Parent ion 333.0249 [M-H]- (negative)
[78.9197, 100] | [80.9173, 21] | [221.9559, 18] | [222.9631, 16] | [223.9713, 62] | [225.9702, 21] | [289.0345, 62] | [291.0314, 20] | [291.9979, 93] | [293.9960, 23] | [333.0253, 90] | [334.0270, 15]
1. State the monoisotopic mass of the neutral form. 334.0317
2. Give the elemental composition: C15H15BrN2O2
3. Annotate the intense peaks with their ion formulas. 291.9979 C13H11BrNO2-; 289.0345 C14H14BrN2-; 78.9197 Br-
4. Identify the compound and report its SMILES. Cc1noc(C2CC2)c1NC(=O)c1cccc(Br)c1C
5. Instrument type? Bruker timsTOF Pro 2
6. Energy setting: 20 eV
7. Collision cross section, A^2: 170.7
